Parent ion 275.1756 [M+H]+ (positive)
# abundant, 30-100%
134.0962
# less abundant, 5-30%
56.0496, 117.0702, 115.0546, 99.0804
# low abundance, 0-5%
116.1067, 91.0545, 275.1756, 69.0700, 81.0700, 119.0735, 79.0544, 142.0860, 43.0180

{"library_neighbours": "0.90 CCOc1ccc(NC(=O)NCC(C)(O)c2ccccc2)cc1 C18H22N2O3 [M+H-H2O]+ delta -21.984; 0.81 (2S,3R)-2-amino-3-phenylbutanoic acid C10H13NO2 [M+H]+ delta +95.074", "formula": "C16H22N2O2", "fragments": "134.0962 C9H12N+; 117.0702 C9H9+; 116.1067 C6H14NO+; 115.0546 C9H7+; 99.0804 C6H11O+; 91.0545 C7H7+; 56.0496 C3H6N+", "smiles": "O=C(NCC1CCOCC1)NC1(c2ccccc2)CC1", "instrument": "Orbitrap ID-X", "collision_energy": "NCE 15/20/60 merged"}
